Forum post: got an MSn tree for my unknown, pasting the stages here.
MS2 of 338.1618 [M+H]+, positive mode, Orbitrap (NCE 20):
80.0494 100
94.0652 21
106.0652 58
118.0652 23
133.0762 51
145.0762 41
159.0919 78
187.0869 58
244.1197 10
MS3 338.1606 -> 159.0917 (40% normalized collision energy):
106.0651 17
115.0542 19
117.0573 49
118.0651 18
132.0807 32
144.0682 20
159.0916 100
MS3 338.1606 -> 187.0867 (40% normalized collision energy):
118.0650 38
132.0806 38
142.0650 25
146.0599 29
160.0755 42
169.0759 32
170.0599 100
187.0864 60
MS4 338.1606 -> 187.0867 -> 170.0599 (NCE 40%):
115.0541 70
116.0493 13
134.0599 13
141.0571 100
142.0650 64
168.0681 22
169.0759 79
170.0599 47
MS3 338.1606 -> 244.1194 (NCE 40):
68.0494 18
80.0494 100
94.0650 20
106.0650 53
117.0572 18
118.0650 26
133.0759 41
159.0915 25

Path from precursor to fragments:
C18H20N5O2+ -(C7H9N3O)-> C11H11N2O+ -(H3N)-> C11H8NO+
C18H20N5O2+ -(C6H6O)-> C12H14N5O+
Which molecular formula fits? C18H19N5O2. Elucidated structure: O=C(Cn1cccc1)N1CC(n2cc(COc3ccccc3)nn2)C1.
